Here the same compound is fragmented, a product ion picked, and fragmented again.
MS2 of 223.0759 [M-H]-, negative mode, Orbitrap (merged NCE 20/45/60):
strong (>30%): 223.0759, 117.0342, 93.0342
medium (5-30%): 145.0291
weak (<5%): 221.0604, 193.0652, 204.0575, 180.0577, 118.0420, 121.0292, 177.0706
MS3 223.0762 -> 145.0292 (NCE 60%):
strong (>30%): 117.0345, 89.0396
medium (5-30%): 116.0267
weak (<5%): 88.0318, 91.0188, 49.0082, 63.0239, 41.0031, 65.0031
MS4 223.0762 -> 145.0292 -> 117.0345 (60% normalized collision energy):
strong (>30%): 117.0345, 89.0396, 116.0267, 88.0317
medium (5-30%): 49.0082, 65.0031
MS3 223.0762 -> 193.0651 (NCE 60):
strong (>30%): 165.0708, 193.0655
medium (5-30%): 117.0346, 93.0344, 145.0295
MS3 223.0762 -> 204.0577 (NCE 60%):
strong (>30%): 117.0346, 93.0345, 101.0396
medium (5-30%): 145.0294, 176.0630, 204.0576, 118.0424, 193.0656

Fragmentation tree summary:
C15H11O2- -(C6H6)-> C9H5O2- -(CO)-> C8H5O-
C15H11O2- -(CH2O)-> C14H9O-
C15H11O2- -(H3O)-> C15H8O-
{"formula": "C15H12O2", "class": "Linear 1,3-diarylpropanoids / Chalcones and dihydrochalcones", "smiles": "O=C(C=Cc1ccc(O)cc1)c1ccccc1", "name": "4-Hydroxychalcone"}
